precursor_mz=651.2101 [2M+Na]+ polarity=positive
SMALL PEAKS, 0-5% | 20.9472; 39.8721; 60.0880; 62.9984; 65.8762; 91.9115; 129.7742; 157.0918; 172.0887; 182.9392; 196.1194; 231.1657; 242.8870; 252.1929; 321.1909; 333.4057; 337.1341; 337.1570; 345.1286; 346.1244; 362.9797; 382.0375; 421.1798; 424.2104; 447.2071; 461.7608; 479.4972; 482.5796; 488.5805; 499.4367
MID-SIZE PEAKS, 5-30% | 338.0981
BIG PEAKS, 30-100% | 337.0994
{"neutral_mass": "314.1103", "formula": "C12H13F3N6O", "precursor_ion": "C24H26F6N12NaO2+", "smiles": "FC(F)(F)c1cc(N(CC)C2CCNC2=O)n2ncnc2n1", "name": "3-{ethyl[5-(trifluoromethyl)-[1,2,4]triazolo[1,5-a]pyrimidin-7-yl]amino}pyrrolidin-2-one", "instrument": "Bruker timsTOF Pro 2", "collision_energy": "20 eV", "ccs": "277.3"}
